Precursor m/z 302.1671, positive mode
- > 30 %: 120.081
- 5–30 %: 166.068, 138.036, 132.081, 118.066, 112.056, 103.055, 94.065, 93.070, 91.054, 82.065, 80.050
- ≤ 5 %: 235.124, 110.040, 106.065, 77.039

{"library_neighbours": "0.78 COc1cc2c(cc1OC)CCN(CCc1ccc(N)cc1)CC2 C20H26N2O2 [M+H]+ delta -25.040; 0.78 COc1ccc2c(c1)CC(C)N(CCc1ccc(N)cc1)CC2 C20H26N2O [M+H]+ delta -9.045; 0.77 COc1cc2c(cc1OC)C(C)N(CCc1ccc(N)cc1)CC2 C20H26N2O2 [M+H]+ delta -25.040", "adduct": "[M+H]+", "formula": "C17H20FN3O", "fragments": "120.081 C8H10N+, 103.055 C8H7+, 80.050 C5H6N+", "rdbe": "9", "smiles": "O=C(CCN1CCCC1c1ccc[nH]1)Nc1ccccc1F", "name": "N-(2-fluorophenyl)-3-[2-(1H-pyrrol-2-yl)pyrrolidin-1-yl]propanamide", "instrument": "Bruker timsTOF Pro 2", "collision_energy": "40 eV", "ccs": "170.8"}
